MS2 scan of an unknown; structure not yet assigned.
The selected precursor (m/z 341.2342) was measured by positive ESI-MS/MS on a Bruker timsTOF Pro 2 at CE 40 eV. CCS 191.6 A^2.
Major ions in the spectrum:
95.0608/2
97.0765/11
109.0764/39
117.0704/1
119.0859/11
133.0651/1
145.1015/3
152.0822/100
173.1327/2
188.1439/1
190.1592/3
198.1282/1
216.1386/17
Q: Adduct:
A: [M+H]+
Q: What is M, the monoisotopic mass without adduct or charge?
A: 340.2263
Q: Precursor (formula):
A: C20H29N4O+
Q: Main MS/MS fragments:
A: 216.1386 C14H18NO+, 152.0822 C7H10N3O+, 119.0859 C9H11+, 109.0764 C6H9N2+, 97.0765 C5H9N2+
Q: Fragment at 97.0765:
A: C5H9N2+
Q: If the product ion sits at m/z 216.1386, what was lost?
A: C6H11N3
Q: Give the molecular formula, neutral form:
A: C20H28N4O
Q: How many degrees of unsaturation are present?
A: 9
Q: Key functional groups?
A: urea; benzene ring; piperidine; pyrazole
Q: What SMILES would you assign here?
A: c1(C2CCCN(C(=O)NCc3cc(C)nn3C)C2)ccc(CC)cc1
Q: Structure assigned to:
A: N-[(1,3-dimethyl-1H-pyrazol-5-yl)methyl]-3-(4-ethylphenyl)piperidine-1-carboxamide
